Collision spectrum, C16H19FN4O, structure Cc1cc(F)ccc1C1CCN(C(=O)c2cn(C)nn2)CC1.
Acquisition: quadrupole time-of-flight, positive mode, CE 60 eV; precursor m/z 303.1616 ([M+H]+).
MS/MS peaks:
**intense (30-100%)** 123.061 [C8H8F+] 84.045 [C4H6NO+] 103.055 [C8H7+] 77.039
**moderate (5-30%)** 109.045 [C7H6F+] 147.060 [C10H8F+] 82.030 [C4H4NO+] 134.052 [C9H7F+] 133.045 [C9H6F+] 97.045 [C6H6F+] 146.053 [C10H7F+]
